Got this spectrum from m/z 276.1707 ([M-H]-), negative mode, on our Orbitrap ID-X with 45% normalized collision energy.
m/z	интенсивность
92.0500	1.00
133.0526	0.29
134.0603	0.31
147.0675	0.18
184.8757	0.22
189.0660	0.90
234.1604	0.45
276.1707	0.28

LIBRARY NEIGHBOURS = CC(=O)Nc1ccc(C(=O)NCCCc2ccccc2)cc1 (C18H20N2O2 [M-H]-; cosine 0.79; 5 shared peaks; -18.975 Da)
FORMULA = C15H23N3O2
FRAGMENTS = 234.1604 C13H20N3O-, 189.0660 C10H9N2O2-, 134.0603 C8H8NO-, 133.0526 C8H7NO-, 92.0500 C6H6N-
RDBE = 6
GROUPS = amide, tertiary amine, benzene ring
SMILES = CCN(CC)CCNC(=O)c1ccc(NC(C)=O)cc1
NAME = N-Acetylprocainamide
